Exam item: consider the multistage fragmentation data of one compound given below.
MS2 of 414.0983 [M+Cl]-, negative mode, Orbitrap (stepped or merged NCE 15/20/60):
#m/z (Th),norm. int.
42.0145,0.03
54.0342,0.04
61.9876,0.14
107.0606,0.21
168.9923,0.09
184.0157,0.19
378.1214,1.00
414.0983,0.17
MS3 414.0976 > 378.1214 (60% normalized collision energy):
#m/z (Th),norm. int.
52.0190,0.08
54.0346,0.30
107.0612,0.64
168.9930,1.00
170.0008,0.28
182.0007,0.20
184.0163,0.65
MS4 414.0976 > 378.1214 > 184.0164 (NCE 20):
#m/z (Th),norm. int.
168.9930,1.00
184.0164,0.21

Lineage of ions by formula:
C18H22Cl2N3O4- -(ClH)-> C18H21ClN3O4- -(C10H14N2O2)-> C8H7ClNO2-
Formula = C18H22ClN3O4
Smiles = COc1cc(CNC(=O)c2n[nH]c3c2CC(C)OC3C)cc(Cl)c1OC
